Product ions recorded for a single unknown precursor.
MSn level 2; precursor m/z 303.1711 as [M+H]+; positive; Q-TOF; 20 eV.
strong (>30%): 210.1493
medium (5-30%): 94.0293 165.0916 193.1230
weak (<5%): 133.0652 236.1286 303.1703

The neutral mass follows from [M+H]+ as 303.1711 - 1.0073 = 302.1638 Da.
Formula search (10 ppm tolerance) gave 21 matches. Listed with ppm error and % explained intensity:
C8H24FN6O3P +2.2 ppm, 100%
C17H22N2O3 +2.6 ppm, 100%
C11H23N6O2P +6.0 ppm, 96%
Fragment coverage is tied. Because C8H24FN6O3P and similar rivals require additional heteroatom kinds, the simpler C17H22N2O3 is chosen (+2.6 ppm; RDBE 8).
The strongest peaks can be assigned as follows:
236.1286 C13H18NO3+, loss of C4H5N
210.1493 C12H20NO2+, loss of C5H3NO
193.1230 C12H17O2+, loss of C5H6N2O
165.0916 C10H13O2+, loss of C7H10N2O
94.0293 C5H4NO+, loss of C12H19NO2
The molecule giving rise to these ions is CCOc1cc(CCCNC(=O)c2ccc[nH]2)ccc1OC (C17H22N2O3).
